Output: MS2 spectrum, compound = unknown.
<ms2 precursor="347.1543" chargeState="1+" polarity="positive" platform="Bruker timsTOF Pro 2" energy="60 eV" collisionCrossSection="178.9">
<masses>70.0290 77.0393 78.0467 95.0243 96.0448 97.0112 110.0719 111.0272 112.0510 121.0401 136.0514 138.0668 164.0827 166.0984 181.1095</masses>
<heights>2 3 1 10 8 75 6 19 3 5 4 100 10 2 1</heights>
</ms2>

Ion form [M+H]+; neutral M computed as 347.1543 - 1.0073 = 346.1470.
Mass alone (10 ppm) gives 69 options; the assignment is C17H22N4O2S, error +2.0 ppm, RDBE 9.
Diagnostic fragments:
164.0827 C8H10N3O+, loss of C9H13NOS
138.0668 C6H8N3O+, loss of C11H15NOS
136.0514 C6H6N3O+, loss of C11H17NOS
121.0401 C6H5N2O+, loss of C11H18N2OS
111.0272 C6H7S+, loss of C11H16N4O2
110.0719 C5H8N3+, loss of C12H15NO2S
97.0112 C5H5S+, loss of C12H18N4O2
96.0448 C5H6NO+, loss of C12H17N3OS
95.0243 C4H3N2O+, loss of C13H20N2OS
Substructures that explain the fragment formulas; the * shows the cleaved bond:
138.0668 *N(*)c1nccc(OCC)n1
136.0514 *N(*)c1nccc(OCC)n1
121.0401 *c1nccc(OCC)n1
111.0272 *CCc1ccsc1
Taken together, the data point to c1cnc(N2CCN(C(=O)CCc3ccsc3)CC2)nc1OCC (C17H22N4O2S).
